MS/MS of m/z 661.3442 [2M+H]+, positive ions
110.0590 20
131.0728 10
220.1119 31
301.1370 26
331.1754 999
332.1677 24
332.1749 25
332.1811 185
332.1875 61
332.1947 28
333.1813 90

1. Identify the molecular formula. C17H22N4O3
2. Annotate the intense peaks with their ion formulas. 331.1754 C17H23N4O3+
3. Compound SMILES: CN(Cc1ccco1)C(=O)C1CCC(=O)N(C)C1c1ccnn1C
4. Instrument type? Bruker timsTOF Pro 2
5. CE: 20 eV
6. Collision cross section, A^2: 265.6
